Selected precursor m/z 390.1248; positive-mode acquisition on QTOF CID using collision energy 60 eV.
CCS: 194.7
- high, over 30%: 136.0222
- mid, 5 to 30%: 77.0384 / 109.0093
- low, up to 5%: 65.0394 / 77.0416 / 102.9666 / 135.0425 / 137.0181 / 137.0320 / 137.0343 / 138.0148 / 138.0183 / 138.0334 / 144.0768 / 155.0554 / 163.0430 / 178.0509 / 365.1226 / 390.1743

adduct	[M+Na]+
fragments	136.0222 C7H6NS+; 109.0093 C4H6NaS+; 77.0384 C6H5+
formula	C20H21N3O2S
groups	methoxy, aniline nitrogen, thioether, benzene ring
smiles	c12ccccc1N(Cc1nnc(-c3ccccc3OC)o1)C(C)C(C)S2
